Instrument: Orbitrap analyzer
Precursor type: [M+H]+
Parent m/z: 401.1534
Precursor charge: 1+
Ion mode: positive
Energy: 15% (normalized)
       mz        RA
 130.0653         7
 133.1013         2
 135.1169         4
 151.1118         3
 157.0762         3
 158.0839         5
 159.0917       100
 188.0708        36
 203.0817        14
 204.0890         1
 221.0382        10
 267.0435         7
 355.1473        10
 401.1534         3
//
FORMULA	C21H24N2O4S
CLASS	Benzene and substituted derivatives / Benzenesulfonamides
SMILES	Cc1cc(C)c(C)c(S(=O)(=O)NC(Cc2c[nH]c3ccccc23)C(=O)O)c1C
